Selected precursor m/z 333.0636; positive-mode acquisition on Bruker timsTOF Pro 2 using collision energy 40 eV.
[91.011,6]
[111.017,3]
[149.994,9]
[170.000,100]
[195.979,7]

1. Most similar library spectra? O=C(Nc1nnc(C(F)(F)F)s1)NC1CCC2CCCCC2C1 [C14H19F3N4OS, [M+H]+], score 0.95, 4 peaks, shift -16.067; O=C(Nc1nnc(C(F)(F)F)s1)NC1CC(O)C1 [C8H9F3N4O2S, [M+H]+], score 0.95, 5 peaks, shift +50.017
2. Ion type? [M+H]+
3. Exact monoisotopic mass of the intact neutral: 332.0555
4. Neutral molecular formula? C12H11F3N4O2S
5. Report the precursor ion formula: C12H12F3N4O2S+
6. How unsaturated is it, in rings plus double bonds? 8
7. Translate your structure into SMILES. O=C(NCCOc1ccccc1)Nc1nnc(C(F)(F)F)s1
8. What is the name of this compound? 1-(2-phenoxyethyl)-3-[5-(trifluoromethyl)-1,3,4-thiadiazol-2-yl]urea
